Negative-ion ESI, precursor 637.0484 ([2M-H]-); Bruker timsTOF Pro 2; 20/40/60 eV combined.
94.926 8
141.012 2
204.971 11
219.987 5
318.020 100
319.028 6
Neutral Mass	319.0281
Formula	C12H14ClNO5S
Name	2-(4-chloro-2-methoxybenzenesulfonamido)pent-4-enoic acid
Smiles	O=C(O)C(CC=C)NS(=O)(=O)c1ccc(Cl)cc1OC
